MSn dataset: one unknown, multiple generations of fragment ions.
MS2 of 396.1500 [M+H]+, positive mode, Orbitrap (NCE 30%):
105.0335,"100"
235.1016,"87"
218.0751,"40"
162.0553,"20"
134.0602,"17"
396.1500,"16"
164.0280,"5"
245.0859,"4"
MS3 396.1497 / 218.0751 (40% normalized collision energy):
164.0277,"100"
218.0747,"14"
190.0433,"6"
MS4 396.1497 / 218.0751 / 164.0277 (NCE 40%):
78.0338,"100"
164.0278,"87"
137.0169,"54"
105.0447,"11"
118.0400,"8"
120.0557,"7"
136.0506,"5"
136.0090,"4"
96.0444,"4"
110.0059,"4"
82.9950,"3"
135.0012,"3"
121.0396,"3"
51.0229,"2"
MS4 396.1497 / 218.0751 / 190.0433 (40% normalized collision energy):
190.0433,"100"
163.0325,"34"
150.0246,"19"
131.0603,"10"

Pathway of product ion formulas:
C20H22N5O2S+, minus C9H10N2O2 gives C11H12N3S+, minus C4H6 gives C7H6N3S+
C20H22N5O2S+, minus C9H10N2O2 gives C11H12N3S+, minus C2H4 gives C9H8N3S+
{"formula": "C20H21N5O2S", "smiles": "O=C(CNC(=O)c1ccccc1)NC1CCN(c2nc3cccnc3s2)CC1"}
